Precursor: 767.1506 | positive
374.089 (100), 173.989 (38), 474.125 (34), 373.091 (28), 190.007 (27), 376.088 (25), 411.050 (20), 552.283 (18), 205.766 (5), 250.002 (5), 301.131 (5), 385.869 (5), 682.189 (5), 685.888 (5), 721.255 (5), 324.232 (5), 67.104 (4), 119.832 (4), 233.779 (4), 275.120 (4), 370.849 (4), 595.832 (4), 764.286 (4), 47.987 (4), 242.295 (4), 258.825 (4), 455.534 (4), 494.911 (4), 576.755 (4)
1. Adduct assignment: [2M+Na]+
2. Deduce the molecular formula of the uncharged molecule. C18H17ClN4OS
3. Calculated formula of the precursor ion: C36H34Cl2N8NaO2S2+
4. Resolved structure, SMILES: Cc1csc(N2CCN(C(=O)c3ccc(Cl)c4cccnc34)CC2)n1
5. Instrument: Bruker timsTOF Pro 2
6. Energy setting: stepped 20/40/60 eV
7. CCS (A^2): 259.1
